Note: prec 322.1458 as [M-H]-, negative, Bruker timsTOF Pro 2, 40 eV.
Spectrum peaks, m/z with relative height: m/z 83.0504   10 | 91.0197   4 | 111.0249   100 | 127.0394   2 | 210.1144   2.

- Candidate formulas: C17H22FNO4 (-0.6 ppm), C12H26ClN5OS (-4.9 ppm), C15H22ClN5O (+5.5 ppm), C14H22N5O2P (+6.1 ppm), C10H25N7OS2 (-9.7 ppm); 32 CHNOPSFCl formulas within 10 ppm
- Molecular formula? C17H22FNO4
- Rings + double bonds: 7
- Detected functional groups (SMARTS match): carboxylic acid; amide; benzene ring; piperidine; aryl fluoride
- SMILES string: C1CN(C(=O)CC(C)CC(=O)O)CCC1Oc1ccc(F)cc1
